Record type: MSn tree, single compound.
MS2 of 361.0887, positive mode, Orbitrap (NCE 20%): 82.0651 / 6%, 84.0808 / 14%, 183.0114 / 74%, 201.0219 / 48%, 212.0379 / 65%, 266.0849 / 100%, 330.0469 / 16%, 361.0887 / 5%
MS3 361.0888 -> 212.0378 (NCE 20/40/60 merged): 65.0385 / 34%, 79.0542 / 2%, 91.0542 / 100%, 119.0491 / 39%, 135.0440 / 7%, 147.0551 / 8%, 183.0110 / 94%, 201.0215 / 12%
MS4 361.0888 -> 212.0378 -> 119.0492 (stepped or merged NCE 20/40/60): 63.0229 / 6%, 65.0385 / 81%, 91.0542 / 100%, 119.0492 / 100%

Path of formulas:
C14H21N2O5S2+ -(C5H11NO2S)-> C9H10NO3S+ -(CH3NO2S)-> C8H7O+
The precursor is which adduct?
[M+H]+
Composition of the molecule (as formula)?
C14H20N2O5S2
Structure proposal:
CNS(=O)(=O)C1CCN(S(=O)(=O)c2cccc3c2OCC3)CC1
